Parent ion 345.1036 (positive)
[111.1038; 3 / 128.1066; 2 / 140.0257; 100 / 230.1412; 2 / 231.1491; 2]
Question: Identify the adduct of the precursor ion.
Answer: [M+H]+
Question: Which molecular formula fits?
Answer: C15H21ClN2O3S
Question: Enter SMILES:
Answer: CC1CCN(C(=O)CN(c2ccccc2Cl)S(C)(=O)=O)CC1
Question: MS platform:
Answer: Orbitrap ID-X
Question: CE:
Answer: NCE 60%
